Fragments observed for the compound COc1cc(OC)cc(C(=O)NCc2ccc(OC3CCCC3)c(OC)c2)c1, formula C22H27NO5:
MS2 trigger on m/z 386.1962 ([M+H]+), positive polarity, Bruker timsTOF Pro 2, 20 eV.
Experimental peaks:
above 30% of base peak: 137.060 | 5-30%: 205.123,165.055 | below 5%: 151.076,194.081
